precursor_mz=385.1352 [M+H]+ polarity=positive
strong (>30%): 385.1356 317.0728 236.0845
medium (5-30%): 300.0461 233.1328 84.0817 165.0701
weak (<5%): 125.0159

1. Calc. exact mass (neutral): 384.1274
2. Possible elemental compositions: C13H22F2N4O5S (+0.1 ppm), C15H20N4O8 (-0.5 ppm), C18H25ClN2O3S (+1.3 ppm), C15H26ClFN2O4S (-1.7 ppm); 135 CHNOPSFCl formulas within 10 ppm
3. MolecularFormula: C18H25ClN2O3S
4. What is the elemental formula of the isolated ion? C18H26ClN2O3S+
5. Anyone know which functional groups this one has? amide, sulfonamide, benzene ring, piperidine, aryl chloride
6. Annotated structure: O=C(Cc1ccccc1Cl)N1CCCC(S(=O)(=O)NC2CCCC2)C1
7. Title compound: 1-[2-(2-chlorophenyl)acetyl]-N-cyclopentylpiperidine-3-sulfonamide
8. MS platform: Bruker timsTOF Pro 2
9. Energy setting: 20 eV
10. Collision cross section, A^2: 188.3
